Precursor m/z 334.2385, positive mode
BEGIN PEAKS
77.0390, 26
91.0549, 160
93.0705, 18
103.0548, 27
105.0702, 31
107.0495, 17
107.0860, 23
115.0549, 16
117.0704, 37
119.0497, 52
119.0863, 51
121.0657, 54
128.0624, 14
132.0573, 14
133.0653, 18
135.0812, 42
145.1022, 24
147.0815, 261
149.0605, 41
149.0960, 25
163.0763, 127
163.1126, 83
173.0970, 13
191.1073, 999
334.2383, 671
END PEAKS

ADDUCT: [M+H]+
FORMULA: C20H31NO3
FRAGMENTS: 191.1073 C12H15O2+; 163.1126 C11H15O+; 163.0763 C10H11O2+; 147.0815 C10H11O+; 91.0549 C7H7+
GROUPS: alcohol, tertiary amine, benzene ring, piperidine
SMILES: O1c2cc(CN3CCC(CC)(CO)CC3)c(OCC)cc2CC1C
INSTRUMENT: Bruker timsTOF Pro 2
COLLISION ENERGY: 20/40/60 eV combined
CCS: 184.8
